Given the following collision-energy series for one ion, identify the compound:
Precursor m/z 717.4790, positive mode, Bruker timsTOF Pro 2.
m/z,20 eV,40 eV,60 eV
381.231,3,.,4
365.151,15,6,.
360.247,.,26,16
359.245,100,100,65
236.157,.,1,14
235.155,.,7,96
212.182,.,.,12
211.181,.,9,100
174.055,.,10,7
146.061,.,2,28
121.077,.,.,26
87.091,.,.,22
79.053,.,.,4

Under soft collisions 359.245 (C20H31N4O2+) leads; under hard collisions 211.181 (C12H23N2O+) leads.
Adduct: [2M+H]+
Fragments: 359.245 C20H31N4O2+, 235.155 C12H19N4O+, 211.181 C12H23N2O+, 121.077 C7H9N2+, 87.091 C4H11N2+
Formula: C20H30N4O2
Smiles: C1(CCC(=O)N2CCN(C(=O)C3CCc4cn[nH]c4C3)CC2)CCCC1
